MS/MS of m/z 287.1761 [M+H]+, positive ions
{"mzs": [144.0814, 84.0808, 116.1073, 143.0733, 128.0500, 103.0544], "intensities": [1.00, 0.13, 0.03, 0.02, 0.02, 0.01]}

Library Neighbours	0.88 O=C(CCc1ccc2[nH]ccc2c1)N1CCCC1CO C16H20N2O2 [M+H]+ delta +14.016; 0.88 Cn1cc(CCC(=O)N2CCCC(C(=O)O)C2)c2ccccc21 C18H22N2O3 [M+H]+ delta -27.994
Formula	C17H22N2O2
Diagnostic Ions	84.0808 = tetrahydropyridinium (piperidine type)
Smiles	COC1CCCN(C(=O)Cc2cn(C)c3ccccc23)C1
Instrument	Bruker timsTOF Pro 2
Collision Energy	40 eV
Ccs	166.9
